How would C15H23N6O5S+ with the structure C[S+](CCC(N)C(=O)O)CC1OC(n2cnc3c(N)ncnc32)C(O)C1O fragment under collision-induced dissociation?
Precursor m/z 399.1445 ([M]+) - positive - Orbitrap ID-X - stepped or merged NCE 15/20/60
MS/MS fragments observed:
56.049 <296> C3H6N+
69.033 <104> C4H5O+
97.028 <824> C5H5O2+
102.055 <276> C4H8NO2+
136.062 <783> C5H6N5+
250.094 <1000> C10H12N5O3+
264.090 <85> C10H18NO5S+
298.097 <186> C11H16N5O3S+
